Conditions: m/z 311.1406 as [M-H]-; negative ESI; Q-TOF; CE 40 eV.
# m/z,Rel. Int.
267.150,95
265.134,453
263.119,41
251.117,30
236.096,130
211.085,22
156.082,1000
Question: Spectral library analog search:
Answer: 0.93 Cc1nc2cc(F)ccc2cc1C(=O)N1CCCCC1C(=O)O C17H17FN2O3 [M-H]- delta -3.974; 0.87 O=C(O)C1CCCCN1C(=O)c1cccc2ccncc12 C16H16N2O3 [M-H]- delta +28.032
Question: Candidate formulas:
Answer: C10H22ClFN6O2 (+0.6 ppm), C18H20N2O3 (+1.6 ppm), C17H25ClO3 (-4.3 ppm), C9H25N6O2PS (-5.9 ppm), C16H17FN6 (-6.4 ppm); 36 CHNOPSFCl formulas within 10 ppm
Question: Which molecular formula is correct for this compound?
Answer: C18H20N2O3
Question: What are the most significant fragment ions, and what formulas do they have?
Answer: 267.150 C17H19N2O-, 265.134 C17H17N2O-, 263.119 C17H15N2O-, 236.096 C15H12N2O-, 156.082 C11H10N-
Question: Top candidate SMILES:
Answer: Cc1ccc2nc(C)c(C(=O)N3CCCCC3C(=O)O)cc2c1
